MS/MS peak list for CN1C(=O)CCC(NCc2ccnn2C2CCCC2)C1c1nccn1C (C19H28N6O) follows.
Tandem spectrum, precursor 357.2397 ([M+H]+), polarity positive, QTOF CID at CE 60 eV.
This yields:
80.0497 86 C5H6N+
81.0454 972 C4H5N2+
83.0609 999 C4H7N2+
95.0606 354 C5H7N2+
107.0606 101 C6H7N2+
121.0763 66 C7H9N2+
134.0720 214 C7H8N3+
149.1080 217 C9H13N2+
173.0827 160 C9H9N4+
174.0904 94
175.0984 319 C9H11N4+
176.0820 146 C9H10N3O+
CCS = 183.1
